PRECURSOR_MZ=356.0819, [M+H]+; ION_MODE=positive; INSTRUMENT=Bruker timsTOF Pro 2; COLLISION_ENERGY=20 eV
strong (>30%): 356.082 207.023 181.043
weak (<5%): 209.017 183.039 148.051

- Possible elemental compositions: C16H13N5O3S (+2.0 ppm), C13H11F6N3O2 (-2.6 ppm), C15H15ClFN3O4 (+3.1 ppm), C16H10FN5O4 (+8.3 ppm); 115 CHNOPSFCl formulas within 10 ppm
- Elemental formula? C16H13N5O3S
- Proposed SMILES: Cc1c(C(=O)Nc2ccc3[nH]c(=O)[nH]c3c2)sc2ncn(C)c(=O)c12
